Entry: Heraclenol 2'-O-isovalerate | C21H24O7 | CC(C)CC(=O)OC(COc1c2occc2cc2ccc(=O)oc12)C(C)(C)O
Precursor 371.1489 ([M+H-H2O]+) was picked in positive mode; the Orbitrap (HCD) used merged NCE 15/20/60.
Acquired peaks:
m/z (Th), Height, ion
269.0810, 100, C16H13O4+
173.0237, 35, C10H5O3+
241.0861, 20, C15H13O3+
57.0699, 15, C4H9+
201.0184, 15, C11H5O4+
203.0341, 15, C11H7O4+
145.0286, 14, 
287.0919, 12, C16H15O5+
169.1225, 12, C10H17O2+
227.0705, 11, C14H11O3+
85.0647, 9, C5H9O+
199.0754, 8, 
371.1491, 8, C21H23O6+
157.0286, 8, C10H5O2+
67.0542, 7, C5H7+
147.0442, 7, 
89.0386, 5, 
129.0335, 5, 
171.0445, 4, C11H7O2+
175.0394, 3, C10H7O3+
